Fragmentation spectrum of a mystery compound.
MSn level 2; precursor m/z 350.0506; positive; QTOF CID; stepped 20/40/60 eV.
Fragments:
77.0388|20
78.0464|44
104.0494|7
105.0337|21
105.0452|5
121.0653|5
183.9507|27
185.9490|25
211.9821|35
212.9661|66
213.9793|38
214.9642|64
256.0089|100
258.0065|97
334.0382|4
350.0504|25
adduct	[M+H]+
neutral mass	349.0426
precursor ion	C15H17BrN3O2+
fragments	256.0089 C9H11BrN3O+; 212.9661 C7H6BrN2O+; 78.0464 C6H6+
diagnostic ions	77.0388 = phenyl
formula	C15H16BrN3O2
rdbe	9
groups	amide, benzene ring, pyrazole, aryl bromide
smiles	O=C(NCCOc1ccccc1)c1[nH]nc(C2CC2)c1Br
